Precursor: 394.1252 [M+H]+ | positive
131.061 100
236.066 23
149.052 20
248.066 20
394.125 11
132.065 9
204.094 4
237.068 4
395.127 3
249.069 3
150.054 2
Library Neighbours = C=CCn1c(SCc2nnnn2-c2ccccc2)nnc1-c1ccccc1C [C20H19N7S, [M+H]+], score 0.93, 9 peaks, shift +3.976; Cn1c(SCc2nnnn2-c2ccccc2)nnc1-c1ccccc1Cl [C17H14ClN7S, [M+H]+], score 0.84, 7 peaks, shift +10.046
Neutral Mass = 393.1172
Formula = C19H16FN7S
Smiles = C=CCn1c(SCc2nnnn2-c2ccccc2)nnc1-c1ccccc1F
Instrument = Bruker timsTOF Pro 2
Collision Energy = 20 eV
Ccs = 193.6
